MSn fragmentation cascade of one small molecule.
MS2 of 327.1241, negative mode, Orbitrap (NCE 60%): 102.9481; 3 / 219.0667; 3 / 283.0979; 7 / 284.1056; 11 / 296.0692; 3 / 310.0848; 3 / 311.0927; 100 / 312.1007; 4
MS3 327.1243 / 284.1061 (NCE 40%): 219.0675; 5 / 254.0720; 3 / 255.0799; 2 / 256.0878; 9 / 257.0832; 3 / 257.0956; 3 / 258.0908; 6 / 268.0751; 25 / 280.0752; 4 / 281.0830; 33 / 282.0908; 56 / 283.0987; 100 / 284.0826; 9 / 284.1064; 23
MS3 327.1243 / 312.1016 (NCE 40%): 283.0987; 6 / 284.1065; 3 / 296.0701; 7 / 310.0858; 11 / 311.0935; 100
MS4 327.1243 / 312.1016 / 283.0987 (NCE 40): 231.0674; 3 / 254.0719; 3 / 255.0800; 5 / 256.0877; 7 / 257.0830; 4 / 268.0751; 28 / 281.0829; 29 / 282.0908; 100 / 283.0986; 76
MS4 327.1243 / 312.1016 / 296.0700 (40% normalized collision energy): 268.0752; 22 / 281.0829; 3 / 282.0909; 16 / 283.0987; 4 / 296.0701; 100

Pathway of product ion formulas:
C20H15N4O-, minus CH3 gives C19H12N4O-, minus CHO gives C18H11N4-
C20H15N4O-, minus CH3 gives C19H12N4O-, minus CH4 gives C18H8N4O-
Q: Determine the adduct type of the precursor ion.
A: [M-H]-
Q: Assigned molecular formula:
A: C20H16N4O
Q: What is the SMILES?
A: COc1cccc(Nc2cc(C)c(C#N)c3nc4ccccc4n23)c1
